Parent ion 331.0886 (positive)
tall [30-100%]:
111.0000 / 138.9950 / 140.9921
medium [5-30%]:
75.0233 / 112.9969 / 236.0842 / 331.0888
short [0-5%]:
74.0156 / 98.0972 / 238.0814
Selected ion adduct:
[M+H]+
How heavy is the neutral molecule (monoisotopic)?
330.0805
What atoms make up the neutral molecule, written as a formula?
C14H19ClN2O3S
Predicted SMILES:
CS(=O)(=O)NCC1CCCCN1C(=O)c1ccccc1Cl
Which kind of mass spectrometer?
Bruker timsTOF Pro 2
Energy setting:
stepped 20/40/60 eV
Collision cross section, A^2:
166.7
